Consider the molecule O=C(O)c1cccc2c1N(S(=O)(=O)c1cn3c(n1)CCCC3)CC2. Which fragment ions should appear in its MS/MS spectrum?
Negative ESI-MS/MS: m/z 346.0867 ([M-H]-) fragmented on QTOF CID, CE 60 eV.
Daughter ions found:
# high, over 30%
116.051 [C8H6N-] / 121.078 [C7H9N2-]
# mid, 5 to 30%
185.039 [C7H9N2O2S-] / 208.087
# low, up to 5%
63.964 [O2S-]
Ion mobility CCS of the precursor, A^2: 174.3
